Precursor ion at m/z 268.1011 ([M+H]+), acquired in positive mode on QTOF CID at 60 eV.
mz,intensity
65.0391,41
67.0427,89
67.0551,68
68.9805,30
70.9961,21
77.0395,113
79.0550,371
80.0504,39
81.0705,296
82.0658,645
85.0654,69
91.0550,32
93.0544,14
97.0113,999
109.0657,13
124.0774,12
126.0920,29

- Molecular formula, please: C13H17NO3S
- Precursor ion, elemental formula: C13H18NO3S+
- Major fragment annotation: 97.0113 C5H5S+, 82.0658 C5H8N+, 79.0550 C6H7+
- Degrees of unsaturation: 6
- Structure, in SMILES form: O=C(O)CCC1CCN(C(=O)Cc2ccsc2)C1
- Name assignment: 3-{1-[2-(thiophen-3-yl)acetyl]pyrrolidin-3-yl}propanoic acid
